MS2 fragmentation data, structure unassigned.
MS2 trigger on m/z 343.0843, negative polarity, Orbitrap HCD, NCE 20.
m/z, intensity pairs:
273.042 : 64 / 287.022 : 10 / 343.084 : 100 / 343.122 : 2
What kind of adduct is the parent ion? [M-H]-. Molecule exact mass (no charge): 344.0928. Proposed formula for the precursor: C18H16ClN2O3-. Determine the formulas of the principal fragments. 287.022 C14H8ClN2O3-, 273.042 C14H10ClN2O2-. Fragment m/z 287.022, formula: C14H8ClN2O3-. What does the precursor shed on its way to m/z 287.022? C4H8. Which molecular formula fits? C18H17ClN2O3. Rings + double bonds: 11. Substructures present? amide; lactam; benzene ring; aryl chloride. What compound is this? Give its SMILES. c1cc2c(cc1NC(=O)c1cccc(Cl)c1)OCC(C)(C)C(=O)N2.
